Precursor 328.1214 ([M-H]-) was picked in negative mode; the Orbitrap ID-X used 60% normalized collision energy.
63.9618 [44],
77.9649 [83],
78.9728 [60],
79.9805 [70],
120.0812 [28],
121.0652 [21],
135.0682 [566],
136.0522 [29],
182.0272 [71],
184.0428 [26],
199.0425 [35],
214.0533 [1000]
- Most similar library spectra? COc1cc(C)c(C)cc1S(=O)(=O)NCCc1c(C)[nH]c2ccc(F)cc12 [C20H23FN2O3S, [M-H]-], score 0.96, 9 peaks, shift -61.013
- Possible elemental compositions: C10H24ClN5O3S (-0.5 ppm), C17H20N3O2P (-1.9 ppm), C15H23NO5S (-3.1 ppm), C11H25ClN3O4P (+4.7 ppm); 22 CHNOPSFCl formulas within 5 ppm
- From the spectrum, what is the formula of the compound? C15H23NO5S
- Give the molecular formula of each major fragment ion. 214.0533 C9H12NO3S-, 182.0272 C8H8NO2S-, 77.9649 NO2S-
- Putative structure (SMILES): COc1cc(C)c(C)cc1S(=O)(=O)NCC1(O)CCOCC1
